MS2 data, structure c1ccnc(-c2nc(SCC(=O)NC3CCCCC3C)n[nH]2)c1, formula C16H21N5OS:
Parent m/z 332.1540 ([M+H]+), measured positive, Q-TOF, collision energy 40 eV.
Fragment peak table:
78.0331 5
97.1031 12
105.0456 34
122.0055 5
132.0558 29
163.0323 13
178.0327 4
191.0392 100
193.0331 6
219.0336 43
221.0290 5
236.0604 3
CCS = 186.1
